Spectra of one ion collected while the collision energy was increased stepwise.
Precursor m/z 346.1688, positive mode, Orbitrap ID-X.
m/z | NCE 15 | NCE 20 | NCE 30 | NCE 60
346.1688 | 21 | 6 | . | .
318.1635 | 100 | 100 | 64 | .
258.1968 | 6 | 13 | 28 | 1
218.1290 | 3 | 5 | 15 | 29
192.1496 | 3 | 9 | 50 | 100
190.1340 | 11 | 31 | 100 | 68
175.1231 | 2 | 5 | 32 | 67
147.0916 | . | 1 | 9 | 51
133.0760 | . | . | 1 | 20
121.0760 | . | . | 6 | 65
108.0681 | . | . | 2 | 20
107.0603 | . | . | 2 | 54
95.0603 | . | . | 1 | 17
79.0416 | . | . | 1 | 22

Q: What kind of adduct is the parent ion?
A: [M+H]+
Q: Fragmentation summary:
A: 218.1290 C12H16N3O+, 192.1496 C11H18N3+, 190.1340 C11H16N3+, 175.1231 C11H15N2+, 147.0916 C9H11N2+, 133.0760 C8H9N2+, 121.0760 C7H9N2+, 108.0681 C6H8N2+
Q: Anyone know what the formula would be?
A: C17H23N5OS
Q: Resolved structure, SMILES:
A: CCCc1nnsc1C(=O)NCC1CCN(c2ccncc2)CC1
